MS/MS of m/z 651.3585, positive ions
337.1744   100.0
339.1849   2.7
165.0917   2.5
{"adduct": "[2M+Na]+", "formula": "C15H26N2O5", "fragments": "337.1744 C15H26N2NaO5+", "smiles": "COCC1(O)CCN(C(=O)CN2CCCCC(O)C2=O)CC1", "instrument": "Bruker timsTOF Pro 2", "collision_energy": "40 eV", "ccs": "249.7"}
